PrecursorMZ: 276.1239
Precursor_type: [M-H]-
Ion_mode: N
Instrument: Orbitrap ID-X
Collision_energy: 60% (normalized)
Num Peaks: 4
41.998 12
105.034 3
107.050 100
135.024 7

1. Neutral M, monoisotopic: 277.1314
2. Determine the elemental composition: C15H19NO4
3. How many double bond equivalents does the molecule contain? 7
4. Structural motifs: carboxylic acid; carbamate; benzene ring; piperidine
5. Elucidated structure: CC1CCC(C(=O)O)CN1C(=O)OCc1ccccc1
